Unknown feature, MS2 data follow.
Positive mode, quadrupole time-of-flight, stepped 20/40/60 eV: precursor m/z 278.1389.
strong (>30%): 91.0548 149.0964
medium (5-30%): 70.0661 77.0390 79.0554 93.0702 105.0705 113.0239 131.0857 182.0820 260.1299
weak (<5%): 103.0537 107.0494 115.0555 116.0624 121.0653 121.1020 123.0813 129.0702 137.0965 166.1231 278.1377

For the [M+H]+ case the neutral comes to 278.1389 - 1.0073 = 277.1316 Da.
Filtering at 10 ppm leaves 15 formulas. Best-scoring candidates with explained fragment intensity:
C15H19NO4 +0.8 ppm, 95%
C9H20N5O3P +4.5 ppm, 96%
C8H16FN7O3 +6.3 ppm, 97%
C13H16FN5O -8.2 ppm, 91%
Equal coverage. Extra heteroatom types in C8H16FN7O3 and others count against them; C15H19NO4 stands (+0.8 ppm, RDBE 7).
Fragment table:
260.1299 C15H18NO3+, loss of water (H2O)
182.0820 C9H12NO3+, loss of C6H8O
149.0964 C10H13O+, loss of C5H7NO3
131.0857 C10H11+, loss of C5H9NO4
113.0239 C5H5O3+, loss of C10H15NO
93.0702 C7H9+, loss of C8H11NO4
91.0548 C7H7+, loss of C8H13NO4
77.0390 C6H5+, loss of C9H15NO4
70.0661 C4H8N+, loss of C11H12O4; pyrrolinium (proline/pyrrolidine immonium)
Solution: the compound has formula C15H19NO4 and SMILES CCc1ccc(C2CCCN2C(=O)C2CC2C(=O)O)o1.
